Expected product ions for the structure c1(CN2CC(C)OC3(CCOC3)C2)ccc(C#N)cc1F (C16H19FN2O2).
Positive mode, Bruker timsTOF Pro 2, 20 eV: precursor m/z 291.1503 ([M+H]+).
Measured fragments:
short [up to 5%]:
157.110 [C8H15NO2+] 205.114 [C12H14FN2+] 263.120 [C14H16FN2O2+]
medium [5 to 30%]:
134.040 [C8H5FN+] 191.098 [C11H12FN2+]
tall [over 30%]:
221.109 [C12H14FN2O+] 291.151 [C16H20FN2O2+]
